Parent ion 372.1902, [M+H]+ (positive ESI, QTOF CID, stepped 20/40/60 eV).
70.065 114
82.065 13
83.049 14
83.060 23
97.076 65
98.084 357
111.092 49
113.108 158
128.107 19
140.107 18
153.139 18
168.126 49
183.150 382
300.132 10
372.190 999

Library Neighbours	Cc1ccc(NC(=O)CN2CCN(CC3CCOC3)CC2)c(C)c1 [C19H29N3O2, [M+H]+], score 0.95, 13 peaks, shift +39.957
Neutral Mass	371.1821
Candidate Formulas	C18H24F3N3O2 (+2.3 ppm), C10H23F2N9O4 (-3.2 ppm), C18H30ClN3OS (+8.4 ppm); 60 CHNOPSFCl formulas within 10 ppm
Formula	C18H24F3N3O2
Fragments	183.150 C10H19N2O+; 113.108 C6H13N2+; 98.084 C5H10N2+
Groups	amide; tertiary amine; benzene ring; piperazine; trifluoromethyl
Smiles	O=C(CN1CCN(CC2CCOC2)CC1)Nc1ccccc1C(F)(F)F
